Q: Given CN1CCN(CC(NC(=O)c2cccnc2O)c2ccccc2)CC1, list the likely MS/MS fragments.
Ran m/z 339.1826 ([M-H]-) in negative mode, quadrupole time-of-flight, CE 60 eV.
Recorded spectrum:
S (above 30% of base peak) at m/z 93.0212.
M (5-30%) at m/z 94.0290 121.0170.
Ion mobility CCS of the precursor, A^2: 200.2
